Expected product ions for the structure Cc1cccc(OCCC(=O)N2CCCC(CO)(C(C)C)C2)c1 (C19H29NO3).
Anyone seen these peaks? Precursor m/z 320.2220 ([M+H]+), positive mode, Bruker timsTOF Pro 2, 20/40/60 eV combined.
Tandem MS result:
81.070: 43
84.081: 39
91.055: 110
109.101: 27
121.065: 90
140.144: 276
158.155: 193
163.076: 46
194.155: 49
212.165: 355
302.213: 142
320.223: 1000
